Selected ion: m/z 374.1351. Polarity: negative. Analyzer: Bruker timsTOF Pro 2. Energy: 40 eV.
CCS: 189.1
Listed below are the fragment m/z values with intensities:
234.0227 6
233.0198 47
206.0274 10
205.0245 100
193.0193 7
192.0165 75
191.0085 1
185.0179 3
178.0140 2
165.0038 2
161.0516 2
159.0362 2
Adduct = [M-H]-
Formula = C19H22FN3O2S
Smiles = O=C(CSc1ncc(-c2ccc(F)cc2)[nH]1)N1CCOC2CCCCC21
